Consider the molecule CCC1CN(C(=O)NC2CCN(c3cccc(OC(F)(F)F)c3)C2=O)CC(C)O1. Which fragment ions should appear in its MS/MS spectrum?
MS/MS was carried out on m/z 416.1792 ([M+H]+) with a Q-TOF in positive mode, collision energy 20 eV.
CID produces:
DOMINANT [over 30%]: m/z 130.123	156.102	287.064	416.180
CCS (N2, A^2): 204.2
